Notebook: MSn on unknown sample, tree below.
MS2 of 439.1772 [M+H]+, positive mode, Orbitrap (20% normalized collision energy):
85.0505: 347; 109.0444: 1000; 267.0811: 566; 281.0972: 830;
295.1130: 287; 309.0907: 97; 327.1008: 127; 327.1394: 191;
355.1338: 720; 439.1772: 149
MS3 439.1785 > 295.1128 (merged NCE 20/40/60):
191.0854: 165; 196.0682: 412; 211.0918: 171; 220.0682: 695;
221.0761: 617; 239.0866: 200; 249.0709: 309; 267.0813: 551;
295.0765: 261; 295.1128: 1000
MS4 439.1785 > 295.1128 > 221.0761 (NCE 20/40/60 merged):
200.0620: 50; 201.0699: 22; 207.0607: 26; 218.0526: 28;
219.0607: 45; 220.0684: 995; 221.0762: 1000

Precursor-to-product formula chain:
C23H24FN4O4+ -(C4H8N4O2)-> C19H16FO2+ -(C3H6O2)-> C16H10F+
{"formula": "C23H23FN4O4", "smiles": "CCOc1cc(C2C(C(=O)OC)=C(C)Nc3ncnn32)ccc1OCc1ccccc1F"}
